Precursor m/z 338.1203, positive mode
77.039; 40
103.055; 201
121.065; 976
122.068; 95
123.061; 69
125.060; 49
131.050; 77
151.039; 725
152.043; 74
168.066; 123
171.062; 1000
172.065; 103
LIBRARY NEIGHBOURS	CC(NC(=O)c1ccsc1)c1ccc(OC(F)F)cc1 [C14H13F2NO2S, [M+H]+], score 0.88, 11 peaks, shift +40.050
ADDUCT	[M+H]+
FORMULA	C17H17F2NO4
SMILES	c1cc(OC(F)F)ccc1C(C)NC(=O)c1ccc(OC)cc1O
INSTRUMENT	Bruker timsTOF Pro 2
COLLISION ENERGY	40 eV
CCS	179.4
